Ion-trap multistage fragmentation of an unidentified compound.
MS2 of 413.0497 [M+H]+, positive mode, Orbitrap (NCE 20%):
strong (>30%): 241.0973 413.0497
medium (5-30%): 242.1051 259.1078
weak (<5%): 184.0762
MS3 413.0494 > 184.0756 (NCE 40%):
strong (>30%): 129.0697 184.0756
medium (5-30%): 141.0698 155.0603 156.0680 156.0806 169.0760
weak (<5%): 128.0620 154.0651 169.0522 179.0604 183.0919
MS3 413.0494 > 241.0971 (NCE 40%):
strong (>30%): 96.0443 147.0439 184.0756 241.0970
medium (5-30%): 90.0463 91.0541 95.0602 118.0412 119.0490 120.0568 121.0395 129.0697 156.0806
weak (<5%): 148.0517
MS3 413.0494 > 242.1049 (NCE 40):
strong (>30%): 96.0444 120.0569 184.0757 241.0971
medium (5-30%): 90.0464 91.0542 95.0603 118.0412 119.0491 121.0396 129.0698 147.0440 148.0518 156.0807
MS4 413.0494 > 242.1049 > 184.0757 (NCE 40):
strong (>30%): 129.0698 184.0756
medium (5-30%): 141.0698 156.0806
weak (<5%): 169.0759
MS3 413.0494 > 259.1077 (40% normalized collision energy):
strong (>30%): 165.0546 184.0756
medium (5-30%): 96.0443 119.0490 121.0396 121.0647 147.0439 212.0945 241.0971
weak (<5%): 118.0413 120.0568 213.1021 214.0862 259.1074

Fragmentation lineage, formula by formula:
C20H18BrN2O3+ -(C6H5BrO)-> C14H13N2O2+
C20H18BrN2O3+ -(C6H4BrO)-> C14H14N2O2+
C20H18BrN2O3+ -(C6H3Br)-> C14H15N2O3+
FORMULA: C20H17BrN2O3
SMILES: COc1ccc(C(=O)Nc2cccnc2)cc1COc1ccccc1Br
